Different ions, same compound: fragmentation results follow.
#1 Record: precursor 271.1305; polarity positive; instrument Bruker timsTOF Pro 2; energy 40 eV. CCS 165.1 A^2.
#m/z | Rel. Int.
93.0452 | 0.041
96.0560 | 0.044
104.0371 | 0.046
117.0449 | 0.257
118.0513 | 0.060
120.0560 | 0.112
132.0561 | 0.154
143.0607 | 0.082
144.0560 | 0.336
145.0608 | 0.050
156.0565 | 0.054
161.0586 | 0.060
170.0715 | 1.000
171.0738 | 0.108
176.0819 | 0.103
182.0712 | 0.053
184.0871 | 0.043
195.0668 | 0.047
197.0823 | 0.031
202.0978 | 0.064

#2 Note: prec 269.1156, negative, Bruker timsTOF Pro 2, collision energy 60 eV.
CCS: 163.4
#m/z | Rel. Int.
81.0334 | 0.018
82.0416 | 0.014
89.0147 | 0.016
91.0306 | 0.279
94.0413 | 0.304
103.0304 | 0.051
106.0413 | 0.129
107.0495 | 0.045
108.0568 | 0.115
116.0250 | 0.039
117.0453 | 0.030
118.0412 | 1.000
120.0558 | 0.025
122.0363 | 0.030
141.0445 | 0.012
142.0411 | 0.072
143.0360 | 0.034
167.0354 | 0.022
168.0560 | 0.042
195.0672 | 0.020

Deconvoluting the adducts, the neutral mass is 270.1232 from 271.1305 as [M+H]+, 270.1229 from 269.1156 as [M-H]-.
Question: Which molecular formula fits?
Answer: C13H14N6O
Question: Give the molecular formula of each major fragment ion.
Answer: from the [M+H]+ precursor, 170.0715 C10H8N3+, 144.0560 C8H6N3+, 132.0561 C7H6N3+, 120.0560 C6H6N3+, 117.0449 C7H5N2+
Question: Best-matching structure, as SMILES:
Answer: COC1CC(c2ncn[nH]2)N(c2ccc(C#N)nc2)C1
